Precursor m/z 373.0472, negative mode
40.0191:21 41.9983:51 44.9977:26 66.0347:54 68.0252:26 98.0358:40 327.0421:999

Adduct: [M+HCOO]-
Neutral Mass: 328.0494
Formula: C13H14Cl2N4O2
Fragments: 327.0421 C13H13Cl2N4O2-; 98.0358 C3H4N3O-; 66.0347 C4H4N-; 41.9983 CNO-
Neutral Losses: CH2O2 (formic acid from the adduct) to 327.0421
Diagnostic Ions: 41.9983 = cyanate
Smiles: O=C(Cn1cc(CO)nn1)NC(C)c1ccc(Cl)cc1Cl
Instrument: Orbitrap ID-X, MSn scans merged into one pseudo-MS2
Collision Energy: NCE 15/20/40/60 merged
